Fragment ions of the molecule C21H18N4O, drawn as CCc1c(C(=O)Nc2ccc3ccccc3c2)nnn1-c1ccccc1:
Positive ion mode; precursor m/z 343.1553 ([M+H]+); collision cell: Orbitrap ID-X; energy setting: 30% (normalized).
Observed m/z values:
- w (≤ 5 %): 118.0648; 315.1494; 222.0913; 286.1102; 142.0649 [C10H8N+]; 157.0519; 143.0726 [C10H9N+]; 247.0865; 194.0963
- m (5–30 %): 172.0755 [C11H10NO+]; 198.0912; 146.0961; 258.1150
- s (> 30 %): 132.0804; 144.0804 [C10H10N+]
